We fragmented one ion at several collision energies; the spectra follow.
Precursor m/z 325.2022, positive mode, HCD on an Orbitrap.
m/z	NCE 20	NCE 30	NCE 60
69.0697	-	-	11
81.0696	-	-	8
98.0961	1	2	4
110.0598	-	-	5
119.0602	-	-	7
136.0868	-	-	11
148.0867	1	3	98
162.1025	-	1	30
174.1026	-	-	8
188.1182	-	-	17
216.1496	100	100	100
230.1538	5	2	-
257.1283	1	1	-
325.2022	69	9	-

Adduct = [M+H]+
Fragments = 216.1496 C13H18N3+; 188.1182 C11H14N3+; 162.1025 C9H12N3+; 148.0867 C8H10N3+; 136.0868 C7H10N3+; 69.0697 C5H9+
Formula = C19H24N4O
Smiles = C1CCc2ncnc(N3CCC(COc4ncccc4C)CC3)c21
